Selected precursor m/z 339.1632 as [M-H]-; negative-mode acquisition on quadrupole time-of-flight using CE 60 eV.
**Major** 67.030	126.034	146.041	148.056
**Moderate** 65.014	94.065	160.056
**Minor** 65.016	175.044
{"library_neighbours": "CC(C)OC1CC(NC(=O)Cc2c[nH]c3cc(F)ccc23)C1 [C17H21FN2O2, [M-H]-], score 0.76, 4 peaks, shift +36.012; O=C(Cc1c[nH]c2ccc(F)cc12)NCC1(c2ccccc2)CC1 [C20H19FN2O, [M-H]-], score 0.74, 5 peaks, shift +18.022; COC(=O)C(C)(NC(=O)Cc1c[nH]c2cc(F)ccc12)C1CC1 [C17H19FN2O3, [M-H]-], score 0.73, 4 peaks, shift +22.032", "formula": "C19H21FN4O", "fragments": "146.041 C9H5FN-, 126.034 C9H4N-, 67.030 C3H3N2-", "smiles": "O=C(Cc1c[nH]c2cc(F)ccc12)N1CCCCC1Cn1cccn1", "name": "2-(6-fluoro-1H-indol-3-yl)-1-{2-[(1H-pyrazol-1-yl)methyl]piperidin-1-yl}ethan-1-one"}
